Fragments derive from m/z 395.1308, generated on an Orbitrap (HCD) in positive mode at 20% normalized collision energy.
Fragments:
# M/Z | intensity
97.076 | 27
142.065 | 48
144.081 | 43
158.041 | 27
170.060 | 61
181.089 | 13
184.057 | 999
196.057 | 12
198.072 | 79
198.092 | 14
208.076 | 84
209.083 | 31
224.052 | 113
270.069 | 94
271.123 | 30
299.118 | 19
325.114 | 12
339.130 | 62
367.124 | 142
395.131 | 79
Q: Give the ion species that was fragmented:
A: [M+H]+
Q: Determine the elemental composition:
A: C21H16F2N4O2
Q: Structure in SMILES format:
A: Cc1c(C(=O)Nc2cccc3ccccc23)nnn1-c1ccc(OC(F)F)cc1
